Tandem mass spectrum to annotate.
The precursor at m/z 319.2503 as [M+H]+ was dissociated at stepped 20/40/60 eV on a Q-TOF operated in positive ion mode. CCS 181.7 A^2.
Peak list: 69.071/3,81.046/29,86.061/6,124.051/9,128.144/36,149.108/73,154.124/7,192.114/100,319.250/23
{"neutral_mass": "318.2420", "formula": "C18H30N4O", "rdbe": "6", "smiles": "c1cn(C2CCCC2)nc1CNC(=O)N(CC1CCC1)C(C)C"}
